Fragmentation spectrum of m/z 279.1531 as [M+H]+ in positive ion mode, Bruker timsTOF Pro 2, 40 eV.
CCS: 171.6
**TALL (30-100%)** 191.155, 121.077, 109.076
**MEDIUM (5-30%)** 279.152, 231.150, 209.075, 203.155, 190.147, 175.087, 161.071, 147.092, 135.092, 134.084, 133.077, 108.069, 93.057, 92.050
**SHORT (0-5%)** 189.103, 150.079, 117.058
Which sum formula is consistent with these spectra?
C15H22N2OS
Fragment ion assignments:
209.075 C10H13N2OS+, 191.155 C12H19N2+, 175.087 C10H11N2O+, 161.071 C9H9N2O+, 135.092 C8H11N2+, 133.077 C8H9N2+, 121.077 C7H9N2+, 108.069 C6H8N2+
Structure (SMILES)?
CSCC(=O)Nc1cccc(N2CCCCCC2)c1
Proper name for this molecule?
N-[3-(azepan-1-yl)phenyl]-2-(methylsulfanyl)acetamide
